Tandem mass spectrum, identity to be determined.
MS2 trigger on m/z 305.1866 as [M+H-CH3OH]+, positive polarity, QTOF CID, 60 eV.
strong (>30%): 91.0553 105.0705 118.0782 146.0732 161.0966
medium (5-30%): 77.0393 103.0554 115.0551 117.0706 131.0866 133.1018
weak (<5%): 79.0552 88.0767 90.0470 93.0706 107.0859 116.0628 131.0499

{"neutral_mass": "336.2049", "precursor_ion": "C17H25N2O3+", "fragments": "161.0966 C11H13O+; 146.0732 C10H10O+; 133.1018 C10H13+; 131.0866 C10H11+; 118.0782 C9H10+; 117.0706 C9H9+; 115.0551 C9H7+; 77.0393 C6H5+", "diagnostic_ions": "77.0393 = phenyl", "formula": "C18H28N2O4", "smiles": "C(=O)(NCC(=O)NC(C)C(OC)OC)c1ccc(C(C)(C)C)cc1", "name": "2-[(4-tert-butylphenyl)formamido]-N-(1,1-dimethoxypropan-2-yl)acetamide"}
